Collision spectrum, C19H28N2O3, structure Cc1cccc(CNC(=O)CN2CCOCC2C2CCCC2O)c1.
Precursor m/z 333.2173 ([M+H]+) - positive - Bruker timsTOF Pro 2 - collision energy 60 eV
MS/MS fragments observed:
large [over 30%]: m/z 98.0608	100.0764	105.0706
medium [5 to 30%]: m/z 70.0660	77.0395	79.0551	103.0551	166.1234
